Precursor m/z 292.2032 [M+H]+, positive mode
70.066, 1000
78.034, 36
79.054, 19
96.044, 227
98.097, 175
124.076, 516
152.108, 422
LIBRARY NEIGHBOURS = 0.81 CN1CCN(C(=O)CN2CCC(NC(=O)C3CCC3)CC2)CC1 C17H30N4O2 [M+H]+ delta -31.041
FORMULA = C16H25N3O2
FRAGMENTS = 152.108 C9H14NO+, 124.076 C7H10NO+, 98.097 C6H12N+, 96.044 C5H6NO+, 70.066 C4H8N+
RDBE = 6
SMILES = c1ccc(=O)n(CCC(=O)N2CCCC2CCN(C)C)c1
INSTRUMENT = Bruker timsTOF Pro 2
COLLISION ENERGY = 60 eV
